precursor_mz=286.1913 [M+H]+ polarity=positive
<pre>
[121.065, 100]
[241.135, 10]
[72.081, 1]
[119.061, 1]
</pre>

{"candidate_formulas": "C17H23N3O (-0.3 ppm), C7H21F2N9O (+1.1 ppm), C12H23F4N3 (+4.3 ppm), C14H24FN3O2 (-4.3 ppm); 5 CHNOPSFCl formulas within 5 ppm", "formula": "C17H23N3O", "fragments": "241.135 C15H17N2O+, 121.065 C8H9O+", "smiles": "COc1ccc(CN(CCN(C)C)c2ccccn2)cc1", "name": "Mepyramine", "instrument": "Orbitrap ID-X", "collision_energy": "NCE 30"}
